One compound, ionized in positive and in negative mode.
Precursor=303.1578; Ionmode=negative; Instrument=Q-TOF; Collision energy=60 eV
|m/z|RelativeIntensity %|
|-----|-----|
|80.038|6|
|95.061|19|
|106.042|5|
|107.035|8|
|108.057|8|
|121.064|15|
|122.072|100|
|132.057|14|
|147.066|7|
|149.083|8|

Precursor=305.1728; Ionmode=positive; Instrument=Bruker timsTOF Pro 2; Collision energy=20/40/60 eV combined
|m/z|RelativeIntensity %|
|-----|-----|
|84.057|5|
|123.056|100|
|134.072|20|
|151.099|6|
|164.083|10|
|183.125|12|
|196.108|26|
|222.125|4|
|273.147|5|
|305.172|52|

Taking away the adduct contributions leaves 304.1651 from 303.1578 as [M-H]-, 304.1655 from 305.1728 as [M+H]+.
Q: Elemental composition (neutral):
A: C14H20N6O2
Q: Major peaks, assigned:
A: from the [M-H]- precursor, 132.057 C7H6N3-, 122.072 C6H8N3-, 108.057 C5H6N3-, 107.035 C4H3N4-, 95.061 C5H7N2-
Q: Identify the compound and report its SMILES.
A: CCc1cc(C(=O)N2CC(OC)CC2c2nc(C)n[nH]2)[nH]n1
Q: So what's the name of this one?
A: 5-[(2S,4R)-1-(3-ethyl-1H-pyrazole-5-carbonyl)-4-methoxypyrrolidin-2-yl]-3-methyl-1H-1,2,4-triazole
